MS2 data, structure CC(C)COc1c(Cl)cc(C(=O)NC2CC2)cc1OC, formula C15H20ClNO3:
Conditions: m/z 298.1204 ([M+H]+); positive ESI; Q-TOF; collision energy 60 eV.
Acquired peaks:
65.039 / 40
79.018 / 90
85.992 / 100
94.042 / 46
99.000 / 43
113.987 / 61
129.011 / 61 C6H6ClO+
141.983 / 94
157.006 / 29 C7H6ClO2+
